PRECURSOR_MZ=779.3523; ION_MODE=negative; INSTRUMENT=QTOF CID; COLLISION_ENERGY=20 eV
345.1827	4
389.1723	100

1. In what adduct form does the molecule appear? [2M-H]-
2. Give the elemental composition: C20H26N2O6
3. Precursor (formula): C40H51N4O12-
4. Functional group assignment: carboxylic acid; amide; methoxy; benzene ring; piperidine
5. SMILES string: COc1ccc(C(=O)N2CCC(NC(=O)C3(C(=O)O)CCC3)CC2)c(OC)c1
